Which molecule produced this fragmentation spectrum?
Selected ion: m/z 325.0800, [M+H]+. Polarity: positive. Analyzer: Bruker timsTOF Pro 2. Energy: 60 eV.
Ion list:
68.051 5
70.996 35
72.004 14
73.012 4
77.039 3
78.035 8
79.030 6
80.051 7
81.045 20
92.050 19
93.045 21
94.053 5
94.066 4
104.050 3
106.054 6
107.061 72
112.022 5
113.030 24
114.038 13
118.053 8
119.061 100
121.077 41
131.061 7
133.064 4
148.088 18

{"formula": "C13H16N4O2S2", "groups": "sulfonamide, pyrrolidine, thiazole", "smiles": "Cc1nc(C)c(S(=O)(=O)N2CCC(c3cnccn3)C2)s1"}
